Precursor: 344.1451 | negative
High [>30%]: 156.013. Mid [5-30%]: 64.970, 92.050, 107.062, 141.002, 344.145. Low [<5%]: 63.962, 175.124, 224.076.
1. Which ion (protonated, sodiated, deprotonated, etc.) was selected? [M-H]-
2. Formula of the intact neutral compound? C18H23N3O2S
3. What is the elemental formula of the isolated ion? C18H22N3O2S-
4. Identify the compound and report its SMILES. Cc1cc(N2CCC(CNS(=O)(=O)c3ccccc3)CC2)ccn1
5. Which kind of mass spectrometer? Orbitrap ID-X
6. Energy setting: NCE 45%
